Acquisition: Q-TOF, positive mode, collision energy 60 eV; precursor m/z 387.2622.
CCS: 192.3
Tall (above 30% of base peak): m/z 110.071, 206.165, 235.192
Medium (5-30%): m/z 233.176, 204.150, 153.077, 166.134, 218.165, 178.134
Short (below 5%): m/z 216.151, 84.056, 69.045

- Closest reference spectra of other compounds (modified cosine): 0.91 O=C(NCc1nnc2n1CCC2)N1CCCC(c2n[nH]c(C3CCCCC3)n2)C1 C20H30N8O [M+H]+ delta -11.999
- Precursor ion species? [M+H]+
- Which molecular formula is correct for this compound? C19H30N8O
- Exercise: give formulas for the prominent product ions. 235.192 C13H23N4+; 233.176 C13H21N4+; 206.165 C12H20N3+; 204.150 C12H18N3+; 110.071 C5H8N3+
- Predicted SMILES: CC(NC(=O)N1CCCC(c2n[nH]c(C3CCCCC3)n2)C1)c1nncn1C
